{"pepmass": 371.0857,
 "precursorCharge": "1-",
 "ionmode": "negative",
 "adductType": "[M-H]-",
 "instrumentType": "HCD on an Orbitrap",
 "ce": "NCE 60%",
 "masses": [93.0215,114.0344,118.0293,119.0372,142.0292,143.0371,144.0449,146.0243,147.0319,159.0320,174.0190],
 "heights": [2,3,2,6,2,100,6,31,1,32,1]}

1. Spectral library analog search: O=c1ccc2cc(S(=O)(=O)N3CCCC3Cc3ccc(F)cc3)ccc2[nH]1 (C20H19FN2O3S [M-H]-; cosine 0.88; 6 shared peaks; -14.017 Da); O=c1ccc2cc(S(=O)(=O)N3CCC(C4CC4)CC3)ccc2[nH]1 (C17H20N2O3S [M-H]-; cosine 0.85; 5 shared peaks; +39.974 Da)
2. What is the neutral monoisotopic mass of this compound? 372.0944
3. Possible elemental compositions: C14H12N8O5 (-0.2 ppm), C15H26Cl2O4S (+0.2 ppm), C22H16N2O2S (-0.7 ppm), C17H16F4N2OS (+2.8 ppm), C19H17FN2O3S (-3.8 ppm); 72 CHNOPSFCl formulas within 5 ppm
4. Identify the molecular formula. C19H17FN2O3S
5. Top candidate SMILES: c1c(F)cc(C)c2c1CCN(S(=O)(=O)c1ccc3[nH]c(=O)ccc3c1)C2
